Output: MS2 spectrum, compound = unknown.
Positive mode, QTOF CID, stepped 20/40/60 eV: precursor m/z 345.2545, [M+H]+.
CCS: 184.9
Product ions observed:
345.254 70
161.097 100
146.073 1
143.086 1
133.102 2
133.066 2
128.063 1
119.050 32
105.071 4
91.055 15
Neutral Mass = 344.2464
Precursor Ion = C21H33N2O2+
Fragments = 161.097 C11H13O+; 119.050 C8H7O+; 105.071 C8H9+; 91.055 C7H7+
Diagnostic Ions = 91.055 = benzyl/tropylium
Formula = C21H32N2O2
Rdbe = 7
Groups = amide; tertiary amine; benzene ring; piperidine
Smiles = c12cccc(CN3CCCC(CNC(=O)C(C)C)C3)c1OC(C)(C)C2
Name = N-({1-[(2,2-dimethyl-2,3-dihydro-1-benzofuran-7-yl)methyl]piperidin-3-yl}methyl)-2-methylpropanamide
